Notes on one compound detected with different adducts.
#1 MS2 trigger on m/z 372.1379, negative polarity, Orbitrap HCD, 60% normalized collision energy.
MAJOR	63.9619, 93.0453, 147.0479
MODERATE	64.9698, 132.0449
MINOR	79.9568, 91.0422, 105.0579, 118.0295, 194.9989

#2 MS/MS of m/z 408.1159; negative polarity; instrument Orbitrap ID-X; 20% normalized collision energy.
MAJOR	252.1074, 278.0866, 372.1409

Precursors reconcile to 373.1452 from 372.1379 as [M-H]-, 373.1465 from 408.1159 as [M+Cl]-.
formula: C19H23N3O3S
fragments: from the [M+Cl]- precursor, 278.0866 C14H16NO3S-, 252.1074 C13H18NO2S-
smiles: C1CCCC(S(=O)(=O)Cc2cccc(NC(=O)Nc3cccnc3)c2)C1
